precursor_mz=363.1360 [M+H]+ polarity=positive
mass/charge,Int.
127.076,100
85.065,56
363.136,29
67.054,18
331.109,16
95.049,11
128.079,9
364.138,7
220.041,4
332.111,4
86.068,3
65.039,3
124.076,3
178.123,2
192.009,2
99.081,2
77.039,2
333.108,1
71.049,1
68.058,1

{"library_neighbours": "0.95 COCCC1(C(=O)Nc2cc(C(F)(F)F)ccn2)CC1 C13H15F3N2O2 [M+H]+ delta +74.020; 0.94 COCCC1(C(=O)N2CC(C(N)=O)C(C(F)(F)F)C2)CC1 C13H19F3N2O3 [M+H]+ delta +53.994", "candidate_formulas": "C16H24FO6P (-2.0 ppm), C16H21F3N2O2S (+3.1 ppm), C22H19FN2S (+9.5 ppm); 104 CHNOPSFCl formulas within 10 ppm", "formula": "C16H21F3N2O2S", "fragments": "331.109 C15H18F3N2OS+, 220.041 C9H9F3NS+, 127.076 C7H11O2+, 95.049 C6H7O+, 85.065 C5H9O+, 67.054 C5H7+, 65.039 C5H5+", "neutral_losses": "CH4O (methanol) to 331.109", "groups": "amide; methoxy; piperidine; thiazole; trifluoromethyl", "smiles": "COCCC1(C(=O)N2CCC(c3nc(C(F)(F)F)cs3)CC2)CC1", "instrument": "Bruker timsTOF Pro 2", "collision_energy": "20/40/60 eV combined", "ccs": "179.1"}
